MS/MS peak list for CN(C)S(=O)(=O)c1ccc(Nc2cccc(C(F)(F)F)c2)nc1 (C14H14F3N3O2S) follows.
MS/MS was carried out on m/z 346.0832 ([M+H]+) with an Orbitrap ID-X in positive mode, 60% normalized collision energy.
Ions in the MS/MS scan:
high [above 30% of base peak]: 199.0666 [C12H8FN2+]	219.0730 [C12H9F2N2+]	237.0635 [C12H8F3N2+]	238.0714	255.0741
mid [5-30%]: 44.0495 [C2H6N+]	69.0332	78.0337 [C5H4N+]	96.0443	161.0446	169.0759 [C11H9N2+]	198.0530	210.0525	217.0574 [C12H7F2N2+]	218.0652	227.0792	235.0679	239.0792 [C12H10F3N2+]	270.0614
low [below 5%]: 212.0681
